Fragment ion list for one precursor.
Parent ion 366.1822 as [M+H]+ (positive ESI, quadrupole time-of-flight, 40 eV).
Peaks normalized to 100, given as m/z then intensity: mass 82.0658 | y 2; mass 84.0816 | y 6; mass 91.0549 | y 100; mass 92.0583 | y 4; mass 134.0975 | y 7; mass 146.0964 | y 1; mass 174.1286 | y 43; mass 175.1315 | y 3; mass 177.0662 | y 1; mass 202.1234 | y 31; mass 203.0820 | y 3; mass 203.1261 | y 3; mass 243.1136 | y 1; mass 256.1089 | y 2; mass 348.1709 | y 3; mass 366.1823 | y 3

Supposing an [M+H]+ ion, M works out to 366.1822 - 1.0073 = 365.1749 Da.
There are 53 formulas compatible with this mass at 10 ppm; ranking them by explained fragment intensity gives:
C21H23N3O3 +2.7 ppm, 100%
C15H24N7O2P +5.5 ppm, 100%
C14H20FN9O2 +6.9 ppm, 100%
C18H24FN3O4 -0.4 ppm, 99%
C11H21F2N9O3 +3.8 ppm, 99%
Fragment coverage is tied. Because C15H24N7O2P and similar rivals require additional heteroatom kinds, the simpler C21H23N3O3 is chosen (+2.7 ppm; RDBE 12).
Annotated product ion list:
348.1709 C21H22N3O2+, loss of water (H2O)
203.0820 C11H11N2O2+, loss of C10H13NO
202.1234 C13H16NO+, loss of C8H8N2O2
174.1286 C12H16N+, loss of C9H8N2O3
134.0975 C9H12N+, loss of C12H12N2O3
91.0549 C7H7+, loss of C14H17N3O3; benzyl/tropylium
84.0816 C5H10N+, loss of C16H14N2O3; tetrahydropyridinium (piperidine type)
Annotation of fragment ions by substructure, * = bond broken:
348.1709 *CC(=O)Nc1ccc(NC(=O)C2CCCN(Cc3ccccc3)C2)cc1*
202.1234 *C(=O)C1CCCN(Cc2ccccc2)C1
174.1286 *C1CCCN(Cc2ccccc2)C1
91.0549 *Cc1ccccc1
Taken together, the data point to O=C1COc2cc(NC(=O)C3CCCN(Cc4ccccc4)C3)ccc2N1 (C21H23N3O3).
The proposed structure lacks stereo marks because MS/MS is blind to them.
